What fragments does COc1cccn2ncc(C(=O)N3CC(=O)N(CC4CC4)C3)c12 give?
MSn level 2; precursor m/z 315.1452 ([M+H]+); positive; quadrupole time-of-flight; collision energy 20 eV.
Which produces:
(175.051;100) <C9H7N2O2+> / (204.077;7) <C10H10N3O2+> / (232.072;9) <C11H10N3O3+> / (315.146;14) <C16H19N4O3+>
